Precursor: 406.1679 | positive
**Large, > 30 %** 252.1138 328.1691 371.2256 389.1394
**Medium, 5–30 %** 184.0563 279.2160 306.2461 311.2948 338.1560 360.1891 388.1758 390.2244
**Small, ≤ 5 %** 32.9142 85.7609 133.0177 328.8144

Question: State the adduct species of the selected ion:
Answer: [M+H]+
Question: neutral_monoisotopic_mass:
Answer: 405.1601
Question: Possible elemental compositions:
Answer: C22H20FN5O2 (+1.3 ppm), C15H25F2N7S2 (+6.2 ppm), C12H30Cl2N7O2P (+7.5 ppm); 120 CHNOPSFCl formulas within 10 ppm
Question: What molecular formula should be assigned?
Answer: C22H20FN5O2
Question: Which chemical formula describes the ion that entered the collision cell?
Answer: C22H21FN5O2+
Question: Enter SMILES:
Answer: Cc1ccc(-c2nn(CCC#N)cc2C(=O)Nc2ccc(F)c(C(N)=O)c2)cc1C
Question: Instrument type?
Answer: Bruker timsTOF Pro 2
Question: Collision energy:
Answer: 20 eV
Question: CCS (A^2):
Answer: 208.7
